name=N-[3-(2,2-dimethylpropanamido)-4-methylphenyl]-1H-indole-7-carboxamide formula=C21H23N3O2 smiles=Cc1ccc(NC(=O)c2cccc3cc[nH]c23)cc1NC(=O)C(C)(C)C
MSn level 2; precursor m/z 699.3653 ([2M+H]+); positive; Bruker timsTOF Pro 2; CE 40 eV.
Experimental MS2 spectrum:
**LARGE, >30%** 350.187 [C21H24N3O2+] 144.045 [C9H6NO+]
**MEDIUM, 5-30%** 233.129 [C13H17N2O2+] 332.177 [C21H22N3O+]
**SMALL, <5%** 118.066 [C8H8N+]
Collision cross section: 251.2
